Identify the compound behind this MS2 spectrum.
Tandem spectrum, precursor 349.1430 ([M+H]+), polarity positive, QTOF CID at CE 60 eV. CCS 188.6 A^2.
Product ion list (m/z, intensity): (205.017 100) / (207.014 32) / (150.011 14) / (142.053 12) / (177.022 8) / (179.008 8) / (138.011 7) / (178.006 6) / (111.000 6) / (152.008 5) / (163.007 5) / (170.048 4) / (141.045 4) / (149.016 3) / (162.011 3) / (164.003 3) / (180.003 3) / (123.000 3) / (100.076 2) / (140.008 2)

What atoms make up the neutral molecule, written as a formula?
C17H21ClN4O2
Predicted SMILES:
c1(C(=O)NCCCN2CCOCC2)cnn(-c2ccc(Cl)cc2)c1
